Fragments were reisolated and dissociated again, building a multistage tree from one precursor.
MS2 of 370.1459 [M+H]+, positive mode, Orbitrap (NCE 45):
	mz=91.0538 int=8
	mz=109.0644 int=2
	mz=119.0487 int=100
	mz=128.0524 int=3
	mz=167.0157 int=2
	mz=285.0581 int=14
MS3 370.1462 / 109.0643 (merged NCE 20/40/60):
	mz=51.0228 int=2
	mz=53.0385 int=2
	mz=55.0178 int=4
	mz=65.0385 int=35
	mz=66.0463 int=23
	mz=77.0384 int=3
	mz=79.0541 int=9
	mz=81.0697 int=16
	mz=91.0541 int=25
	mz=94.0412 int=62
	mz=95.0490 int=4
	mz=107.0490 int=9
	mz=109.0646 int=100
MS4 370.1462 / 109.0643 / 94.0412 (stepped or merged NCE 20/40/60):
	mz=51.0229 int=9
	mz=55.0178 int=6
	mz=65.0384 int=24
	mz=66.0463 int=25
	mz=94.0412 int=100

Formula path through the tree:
C21H24NO3S+, minus C14H15NO2S gives C7H9O+, minus CH3 gives C6H6O+
Predicted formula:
C21H23NO3S
What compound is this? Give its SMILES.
c1c(C)cccc1C(=O)Oc1cc(C(=S)N2CCCCC2)ccc1OC
